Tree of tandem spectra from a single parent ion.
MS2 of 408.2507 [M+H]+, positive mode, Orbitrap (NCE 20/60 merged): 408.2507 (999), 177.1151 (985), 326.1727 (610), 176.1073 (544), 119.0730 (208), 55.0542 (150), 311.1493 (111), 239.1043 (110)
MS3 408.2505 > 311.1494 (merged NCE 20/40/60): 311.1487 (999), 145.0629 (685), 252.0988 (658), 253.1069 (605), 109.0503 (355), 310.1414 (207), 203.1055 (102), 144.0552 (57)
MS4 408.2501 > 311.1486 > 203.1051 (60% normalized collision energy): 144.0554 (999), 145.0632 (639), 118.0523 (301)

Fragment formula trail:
C22H30N7O+ -(C7H13)-> C15H17N7O+ -(C6H6NO)-> C9H11N6+
Question: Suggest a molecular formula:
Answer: C22H29N7O
Question: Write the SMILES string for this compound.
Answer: Cc1cc(N2CCOCC2)ccc1Nc1nc(NC2CCCCC2)c2[nH]cnc2n1
